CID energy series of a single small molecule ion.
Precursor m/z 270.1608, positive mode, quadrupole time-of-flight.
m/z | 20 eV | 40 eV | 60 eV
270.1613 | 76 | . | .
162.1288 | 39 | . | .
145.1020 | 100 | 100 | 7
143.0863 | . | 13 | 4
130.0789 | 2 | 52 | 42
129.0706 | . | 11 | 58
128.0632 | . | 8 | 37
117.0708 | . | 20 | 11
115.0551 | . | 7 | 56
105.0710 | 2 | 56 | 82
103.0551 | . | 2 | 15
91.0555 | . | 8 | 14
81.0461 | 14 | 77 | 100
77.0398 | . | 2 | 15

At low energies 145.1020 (C11H13+) dominates the spectrum; 81.0461 (C4H5N2+) does so at high energies.
Selected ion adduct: [M+H]+. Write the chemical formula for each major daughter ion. 162.1288 C11H16N+; 145.1020 C11H13+; 143.0863 C11H11+; 130.0789 C10H10+; 129.0706 C10H9+; 128.0632 C10H8+; 117.0708 C9H9+; 115.0551 C9H7+. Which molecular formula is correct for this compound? C16H19N3O. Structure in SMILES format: Cc1cccc(CC2CN(C(=O)Cc3ccn[nH]3)C2)c1.
